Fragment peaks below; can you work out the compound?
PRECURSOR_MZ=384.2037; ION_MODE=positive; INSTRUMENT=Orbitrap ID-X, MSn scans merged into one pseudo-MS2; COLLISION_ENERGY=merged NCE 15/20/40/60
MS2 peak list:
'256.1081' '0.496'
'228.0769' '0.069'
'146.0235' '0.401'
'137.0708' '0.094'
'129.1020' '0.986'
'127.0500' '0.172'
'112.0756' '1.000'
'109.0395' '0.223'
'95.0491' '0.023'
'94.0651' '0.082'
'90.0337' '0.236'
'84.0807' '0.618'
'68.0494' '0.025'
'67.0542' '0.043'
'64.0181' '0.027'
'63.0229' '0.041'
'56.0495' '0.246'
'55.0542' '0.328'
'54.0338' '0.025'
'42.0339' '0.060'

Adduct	[M+H]+
Formula	C20H25N5O3
Smiles	c1(C(=O)Nc2ccccc2C(=O)N2CCC(C(N)=O)CC2)cc(C)nn1CC
